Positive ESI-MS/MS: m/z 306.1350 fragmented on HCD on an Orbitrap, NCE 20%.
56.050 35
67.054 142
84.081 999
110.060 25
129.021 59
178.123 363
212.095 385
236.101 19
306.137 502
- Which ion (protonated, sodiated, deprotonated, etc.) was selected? [M+H-H2O]+
- Neutral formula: C17H17N5O2
- Structure, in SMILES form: Cc1cn[nH]c1NC(=O)Nc1ccc(Cn2ccccc2=O)cc1
